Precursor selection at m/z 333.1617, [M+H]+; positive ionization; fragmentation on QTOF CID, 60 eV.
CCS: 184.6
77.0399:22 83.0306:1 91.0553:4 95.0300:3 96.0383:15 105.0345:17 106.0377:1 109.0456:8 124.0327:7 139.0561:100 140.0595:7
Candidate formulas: C13H24F4N2OS (-0.4 ppm), C18H21FN2O3 (+2.4 ppm), C12H26ClFN2O5 (+9.0 ppm), C16H20F4N2O (+9.8 ppm); 54 CHNOPSFCl formulas within 10 ppm
Molecular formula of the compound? C18H21FN2O3
What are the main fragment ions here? 139.0561 C8H8FO+; 124.0327 C7H5FO+; 109.0456 C7H6F+; 96.0383 C6H5F+
So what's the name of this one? 1-[(3-fluoro-4-methoxyphenyl)methyl]-4-(3-methylfuran-2-carbonyl)piperazine
Predicted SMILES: c1(C)ccoc1C(=O)N1CCN(Cc2ccc(OC)c(F)c2)CC1
